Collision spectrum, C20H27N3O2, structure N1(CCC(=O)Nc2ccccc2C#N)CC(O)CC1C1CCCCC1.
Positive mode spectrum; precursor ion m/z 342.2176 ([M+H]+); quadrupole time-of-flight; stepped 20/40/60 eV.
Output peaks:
m/z 67.055; 4 | 79.054; 4 | 82.065; 15 | 86.060; 6 | 91.054; 5 | 93.070; 6 | 95.086; 3 | 100.076; 49 | 107.086; 3 | 135.117; 5 | 164.144; 7 | 182.155; 81 | 342.218; 100
CCS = 182.0
